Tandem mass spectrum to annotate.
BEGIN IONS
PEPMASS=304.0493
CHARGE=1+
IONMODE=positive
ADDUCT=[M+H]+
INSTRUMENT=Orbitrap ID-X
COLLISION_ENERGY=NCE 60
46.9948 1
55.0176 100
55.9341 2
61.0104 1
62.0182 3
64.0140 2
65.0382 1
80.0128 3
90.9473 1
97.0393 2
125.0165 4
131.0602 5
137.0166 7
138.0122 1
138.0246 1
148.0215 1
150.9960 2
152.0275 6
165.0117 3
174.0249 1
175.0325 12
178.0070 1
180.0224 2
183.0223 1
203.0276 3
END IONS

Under [M+H]+, neutral M equals 304.0493 - 1.0073 = 303.0420 Da.
At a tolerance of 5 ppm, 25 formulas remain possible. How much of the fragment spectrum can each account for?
C8H13F3N3O2PS +0.7 ppm, 88%
C12H9N5O3S -1.9 ppm, 97%
C7H9F4N5O2S +2.4 ppm, 92%
C7H12F2N3O6P -3.8 ppm, 85%
C8H12ClF2N3O5 -4.4 ppm, 85%
Scoring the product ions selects C12H9N5O3S (mass error -1.9 ppm, RDBE 11).
Fragment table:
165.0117 C7H5N2OS+, loss of C5H5N3O2
137.0166 C6H5N2S+, loss of C6H5N3O3
125.0165 C5H5N2S+, loss of C7H5N3O3
80.0128 C4H2NO+, loss of C8H8N4O2S
Substructures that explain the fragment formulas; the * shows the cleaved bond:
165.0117 *Cc1cc(=O)n2ccsc2n1
So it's NC(=O)c1ccc(=O)n(Cc2cc(=O)n3ccsc3n2)n1, which fits C12H9N5O3S.
